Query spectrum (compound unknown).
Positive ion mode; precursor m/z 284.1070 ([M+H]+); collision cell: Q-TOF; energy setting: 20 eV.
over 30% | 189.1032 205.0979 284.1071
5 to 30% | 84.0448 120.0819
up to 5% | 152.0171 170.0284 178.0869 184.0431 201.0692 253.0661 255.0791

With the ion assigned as [M+H]+, the free molecule has mass 284.1070 - 1.0073 = 283.0997.
Of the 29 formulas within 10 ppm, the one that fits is C12H17N3O3S (+2.3 ppm, RDBE 6).
Peak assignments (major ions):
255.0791 C11H15N2O3S+, loss of CH3N
253.0661 C11H13N2O3S+, loss of methylamine (CH5N)
201.0692 C8H13N2O2S+, loss of C4H5NO
189.1032 C11H13N2O+, loss of CH5NO2S
170.0284 C7H8NO2S+, loss of C5H10N2O
152.0171 C7H6NOS+, loss of C5H12N2O2
84.0448 C4H6NO+, loss of C8H12N2O2S
Answer: N-{[4-(methylsulfamoyl)phenyl]methyl}azetidine-1-carboxamide; C12H17N3O3S; C1CCN1C(=O)NCc1ccc(S(=O)(=O)NC)cc1
